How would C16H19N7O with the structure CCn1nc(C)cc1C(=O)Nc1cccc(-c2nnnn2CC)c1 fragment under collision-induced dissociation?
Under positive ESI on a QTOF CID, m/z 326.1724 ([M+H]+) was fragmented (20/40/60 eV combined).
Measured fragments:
109.040 (999, C5H5N2O+), 298.167 (273), 111.092 (148, C6H11N2+), 270.136 (145), 326.173 (103, C16H20N7O+), 255.125 (73), 83.060 (54, C4H7N2+), 283.156 (51), 137.071 (50, C7H9N2O+), 252.125 (33), 90.034 (31, C6H4N+), 162.103 (31), 117.044 (28, C7H5N2+), 145.040 (23), 242.104 (22)
CCS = 177.9
